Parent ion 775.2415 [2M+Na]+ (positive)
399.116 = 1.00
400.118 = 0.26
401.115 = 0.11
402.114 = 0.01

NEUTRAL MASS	376.1257
FORMULA	C19H21FN2O3S
INSTRUMENT	Bruker timsTOF Pro 2
COLLISION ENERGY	40 eV
CCS	273.5
